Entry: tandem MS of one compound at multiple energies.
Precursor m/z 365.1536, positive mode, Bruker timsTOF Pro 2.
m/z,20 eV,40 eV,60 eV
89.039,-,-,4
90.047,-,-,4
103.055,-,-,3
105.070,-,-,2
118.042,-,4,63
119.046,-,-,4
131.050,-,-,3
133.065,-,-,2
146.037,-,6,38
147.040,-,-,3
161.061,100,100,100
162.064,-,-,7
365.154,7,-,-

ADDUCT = [M+H]+
FRAGMENTS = 161.061 C10H9O2+, 146.037 C9H6O2+, 118.042 C8H6O+
FORMULA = C18H24N2O4S
SMILES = COc1ccc2oc(CN3CCCN(S(=O)(=O)C4CC4)CC3)cc2c1
